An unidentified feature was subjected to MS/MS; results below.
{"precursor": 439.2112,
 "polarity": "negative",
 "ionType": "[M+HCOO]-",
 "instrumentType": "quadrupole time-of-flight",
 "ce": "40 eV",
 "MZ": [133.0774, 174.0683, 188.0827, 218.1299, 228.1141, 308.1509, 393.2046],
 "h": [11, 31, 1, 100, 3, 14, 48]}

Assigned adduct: [M+HCOO]-. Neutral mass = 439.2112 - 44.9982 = 394.2130 Da.
At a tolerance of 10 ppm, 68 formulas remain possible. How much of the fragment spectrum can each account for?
C18H27FN6O3 +0.3 ppm, 100%
C19H31N4O3P -1.0 ppm, 100%
C21H26N6O2 +3.2 ppm, 100%
Result: C21H26N6O2 (+3.2 ppm, RDBE 12). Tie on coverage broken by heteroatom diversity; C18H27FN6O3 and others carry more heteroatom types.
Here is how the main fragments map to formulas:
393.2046 C21H25N6O2-, loss of formic acid from the adduct (CH2O2)
308.1509 C17H18N5O-, loss of C5H9NO3
218.1299 C12H16N3O-, loss of C10H11N3O3
174.0683 C9H8N3O-, loss of C13H19N3O3
133.0774 C8H9N2-, loss of C14H18N4O4
Candidate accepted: CC(C)NC(=O)c1cnn2c1CC(CNC(=O)c1ccc3c(c1)ncn3C)CC2, C21H26N6O2.
